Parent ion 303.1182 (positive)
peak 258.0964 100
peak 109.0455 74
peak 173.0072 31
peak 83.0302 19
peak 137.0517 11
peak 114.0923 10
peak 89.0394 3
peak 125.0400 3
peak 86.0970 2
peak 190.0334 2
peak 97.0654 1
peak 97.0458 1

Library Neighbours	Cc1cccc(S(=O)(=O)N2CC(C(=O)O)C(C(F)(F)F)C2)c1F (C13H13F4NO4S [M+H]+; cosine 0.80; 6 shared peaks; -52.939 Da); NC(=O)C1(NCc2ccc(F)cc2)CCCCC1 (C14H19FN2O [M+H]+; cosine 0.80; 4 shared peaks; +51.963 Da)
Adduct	[M+H]+
Candidate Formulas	C13H19FN2O3S (+2.9 ppm), C18H16F2O2 (-3.0 ppm), C10H18ClF3N4O (-4.0 ppm), C9H18N8S2 (+4.4 ppm); 48 CHNOPSFCl formulas within 10 ppm
Formula	C13H19FN2O3S
Precursor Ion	C13H20FN2O3S+
Fragments	258.0964 C12H17FNO2S+; 173.0072 C7H6FO2S+; 109.0455 C7H6F+
Groups	amide, sulfonamide, benzene ring, aryl fluoride
Smiles	CCC(CC)(NS(=O)(=O)c1c(C)cccc1F)C(N)=O
Instrument	Bruker timsTOF Pro 2
Collision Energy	stepped 20/40/60 eV
Ccs	165.1
